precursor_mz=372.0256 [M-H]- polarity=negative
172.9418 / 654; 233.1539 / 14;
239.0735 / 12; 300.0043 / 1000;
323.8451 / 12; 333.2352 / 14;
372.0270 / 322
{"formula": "C15H17BrFNO4", "precursor_ion": "C15H16BrFNO4-", "smiles": "O=C(O)CCN(C(=O)c1cc(Br)ccc1F)C1CCOCC1", "instrument": "Bruker timsTOF Pro 2", "collision_energy": "20 eV", "ccs": "186.4"}
